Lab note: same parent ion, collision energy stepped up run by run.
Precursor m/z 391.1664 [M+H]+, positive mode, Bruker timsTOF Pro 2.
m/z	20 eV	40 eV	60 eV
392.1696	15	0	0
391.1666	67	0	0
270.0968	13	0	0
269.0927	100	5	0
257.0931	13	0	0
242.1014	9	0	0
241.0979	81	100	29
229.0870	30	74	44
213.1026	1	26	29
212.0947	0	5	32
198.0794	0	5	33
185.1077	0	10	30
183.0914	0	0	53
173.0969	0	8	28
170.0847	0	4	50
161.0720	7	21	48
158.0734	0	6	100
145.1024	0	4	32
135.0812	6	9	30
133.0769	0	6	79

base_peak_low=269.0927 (C15H13N2O3+); base_peak_high=158.0734 (C11H10O+)
Interpreted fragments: 269.0927 C15H13N2O3+; 257.0931 C14H13N2O3+; 241.0979 C14H13N2O2+; 229.0870 C14H13O3+; 213.1026 C13H13N2O+; 212.0947 C13H12N2O+; 198.0794 C12H10N2O+; 185.1077 C12H13N2+. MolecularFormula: C23H22N2O4. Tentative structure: Cc1ccc(OCc2ccc(C(=O)N3CC(=O)N(C)c4ccccc43)o2)c(C)c1. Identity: 4-{5-[(2,4-dimethylphenoxy)methyl]furan-2-carbonyl}-1-methyl-1,2,3,4-tetrahydroquinoxalin-2-one.
